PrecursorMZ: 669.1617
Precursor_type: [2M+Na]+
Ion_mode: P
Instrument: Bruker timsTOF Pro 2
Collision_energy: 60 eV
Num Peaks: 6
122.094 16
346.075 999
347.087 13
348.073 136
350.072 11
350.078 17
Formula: C15H18ClN3OS
Smiles: Cn1ccc(CCC(=O)NC2CCCc3sc(Cl)cc32)n1
